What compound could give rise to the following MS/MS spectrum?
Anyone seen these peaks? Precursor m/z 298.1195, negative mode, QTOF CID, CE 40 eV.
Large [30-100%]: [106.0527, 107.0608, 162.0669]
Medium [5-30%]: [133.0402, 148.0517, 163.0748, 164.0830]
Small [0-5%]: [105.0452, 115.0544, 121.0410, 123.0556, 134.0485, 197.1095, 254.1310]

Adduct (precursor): [M-H]-. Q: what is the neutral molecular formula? C16H17N3O3. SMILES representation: Cc1ncc(C(=O)N(C)Cc2ccc(C(=O)O)cc2)c(C)n1.
